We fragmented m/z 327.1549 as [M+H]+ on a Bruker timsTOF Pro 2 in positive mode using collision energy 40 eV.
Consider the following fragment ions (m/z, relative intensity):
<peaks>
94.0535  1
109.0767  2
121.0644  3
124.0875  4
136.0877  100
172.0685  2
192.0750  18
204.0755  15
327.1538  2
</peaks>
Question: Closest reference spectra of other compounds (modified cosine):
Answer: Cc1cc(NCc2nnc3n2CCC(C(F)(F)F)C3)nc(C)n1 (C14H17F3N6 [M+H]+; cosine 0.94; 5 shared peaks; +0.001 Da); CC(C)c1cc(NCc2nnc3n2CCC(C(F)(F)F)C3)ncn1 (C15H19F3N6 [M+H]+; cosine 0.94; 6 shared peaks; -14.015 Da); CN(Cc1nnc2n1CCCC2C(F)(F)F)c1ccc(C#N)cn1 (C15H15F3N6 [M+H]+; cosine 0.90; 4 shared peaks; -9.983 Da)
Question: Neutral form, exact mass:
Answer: 326.1467
Question: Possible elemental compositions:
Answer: C14H17F3N6 (+2.9 ppm), C13H21F3N2O4 (+7.0 ppm), C18H24ClFO2 (+8.4 ppm), C17H24FO3P (+8.9 ppm); 44 CHNOPSFCl formulas within 10 ppm
Question: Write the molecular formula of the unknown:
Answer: C14H17F3N6
Question: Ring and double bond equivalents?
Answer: 8
Question: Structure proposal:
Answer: CCc1cc(NCc2nnc3n2CCC(C(F)(F)F)C3)ncn1
